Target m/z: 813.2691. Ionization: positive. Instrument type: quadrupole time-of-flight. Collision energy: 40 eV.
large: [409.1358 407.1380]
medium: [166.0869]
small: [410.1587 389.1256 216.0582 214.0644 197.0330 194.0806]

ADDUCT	[2M+H]+
NEUTRAL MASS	406.1295
FORMULA	C20H23ClN2O5
GROUPS	amide, imide, benzene ring, aryl chloride
SMILES	C(Cc1cc(Cl)c2c(c1)OCCO2)NC(=O)CN1C(=O)C2CCCCC2C1=O
